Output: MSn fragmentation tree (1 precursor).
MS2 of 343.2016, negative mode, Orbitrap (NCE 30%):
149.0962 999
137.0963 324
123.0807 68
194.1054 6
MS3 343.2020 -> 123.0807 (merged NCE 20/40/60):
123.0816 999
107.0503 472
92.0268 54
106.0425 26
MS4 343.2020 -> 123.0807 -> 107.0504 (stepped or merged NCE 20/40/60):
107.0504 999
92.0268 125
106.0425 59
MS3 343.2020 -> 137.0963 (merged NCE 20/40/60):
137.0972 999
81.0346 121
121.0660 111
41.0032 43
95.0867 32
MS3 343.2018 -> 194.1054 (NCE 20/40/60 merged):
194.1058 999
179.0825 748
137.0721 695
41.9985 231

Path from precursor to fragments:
C20H27N2O3- -(C12H16N2O2)-> C8H11O- -(CH4)-> C7H7O-
C20H27N2O3- -(C11H14N2O2)-> C9H13O-
C20H27N2O3- -(C10H13O)-> C10H14N2O2-
adduct: [M-H]-
formula: C20H28N2O3
smiles: Cc1ccc(C(C)C)c(OCC(=O)NN=C2CC(=O)CC(C)(C)C2)c1
name: N'-[(1Z)-3,3-dimethyl-5-oxocyclohexylidene]-2-[5-methyl-2-(propan-2-yl)phenoxy]acetohydrazide
